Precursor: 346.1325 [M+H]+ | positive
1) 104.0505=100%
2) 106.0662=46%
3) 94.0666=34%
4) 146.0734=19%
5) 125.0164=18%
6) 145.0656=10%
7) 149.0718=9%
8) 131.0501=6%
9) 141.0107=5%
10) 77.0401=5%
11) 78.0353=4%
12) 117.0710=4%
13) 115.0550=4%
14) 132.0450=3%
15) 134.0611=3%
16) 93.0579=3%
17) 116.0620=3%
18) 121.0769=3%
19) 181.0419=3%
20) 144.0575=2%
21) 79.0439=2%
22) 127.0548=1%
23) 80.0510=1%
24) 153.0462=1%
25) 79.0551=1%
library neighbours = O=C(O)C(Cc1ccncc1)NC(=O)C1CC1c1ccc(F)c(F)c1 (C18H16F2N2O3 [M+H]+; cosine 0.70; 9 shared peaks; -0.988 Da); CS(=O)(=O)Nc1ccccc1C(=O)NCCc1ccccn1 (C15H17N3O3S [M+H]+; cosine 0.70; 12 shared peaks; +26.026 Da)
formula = C18H20ClN3O2
precursor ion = C18H21ClN3O2+
fragments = 106.0662 C7H8N+; 104.0505 C7H6N+; 94.0666 C6H8N+
groups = amide; primary amine; benzene ring; pyridine; aryl chloride
smiles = NC(Cc1ccncc1)C(=O)NC1CCCOc2cc(Cl)ccc21
instrument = Bruker timsTOF Pro 2
collision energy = 60 eV
ccs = 172.7
